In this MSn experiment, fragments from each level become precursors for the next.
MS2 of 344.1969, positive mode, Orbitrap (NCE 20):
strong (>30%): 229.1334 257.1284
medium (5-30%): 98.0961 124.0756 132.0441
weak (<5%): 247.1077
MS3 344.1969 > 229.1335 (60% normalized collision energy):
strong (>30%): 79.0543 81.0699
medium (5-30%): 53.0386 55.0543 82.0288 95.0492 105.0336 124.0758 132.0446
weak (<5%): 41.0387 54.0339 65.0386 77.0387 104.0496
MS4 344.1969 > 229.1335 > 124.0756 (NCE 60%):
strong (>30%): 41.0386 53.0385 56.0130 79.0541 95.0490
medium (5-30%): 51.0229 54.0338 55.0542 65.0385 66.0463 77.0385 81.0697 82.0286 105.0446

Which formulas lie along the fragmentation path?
C19H26N3O3+ -(C5H9NO2)-> C14H17N2O+ -(C7H7N)-> C7H10NO+
1. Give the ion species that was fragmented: [M+H]+
2. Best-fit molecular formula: C19H25N3O3
3. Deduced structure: O=C(C(NC(=O)N1CCCC2CC21)c1ccccc1)N1CCOCC1
